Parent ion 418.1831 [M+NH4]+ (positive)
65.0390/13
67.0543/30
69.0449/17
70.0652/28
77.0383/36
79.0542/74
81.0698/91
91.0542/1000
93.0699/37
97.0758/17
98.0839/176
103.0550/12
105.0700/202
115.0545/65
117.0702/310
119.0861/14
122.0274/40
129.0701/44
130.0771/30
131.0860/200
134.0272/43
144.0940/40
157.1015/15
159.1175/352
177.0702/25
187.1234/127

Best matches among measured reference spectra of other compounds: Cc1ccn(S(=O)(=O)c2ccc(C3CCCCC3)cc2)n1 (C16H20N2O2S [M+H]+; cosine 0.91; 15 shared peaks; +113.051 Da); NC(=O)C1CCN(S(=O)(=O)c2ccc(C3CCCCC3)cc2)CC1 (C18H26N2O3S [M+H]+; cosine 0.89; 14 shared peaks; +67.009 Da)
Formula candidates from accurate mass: C18H28N2O4S2 (+0.6 ppm), C21H24F4OS (+2.2 ppm), C20H26F2O4S (-6.8 ppm), C18H29ClN4S2 (-7.4 ppm), C13H26F2N6O2S2 (-8.5 ppm); 144 CHNOPSFCl formulas within 10 ppm
What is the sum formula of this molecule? C18H28N2O4S2
Predicted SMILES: CS(=O)(=O)N1CCCN(S(=O)(=O)c2ccc(C3CCCCC3)cc2)CC1
Compound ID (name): 1-(4-cyclohexylbenzenesulfonyl)-4-methanesulfonyl-1,4-diazepane
MS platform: Bruker timsTOF Pro 2
Collision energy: 60 eV
CCS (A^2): 203.0
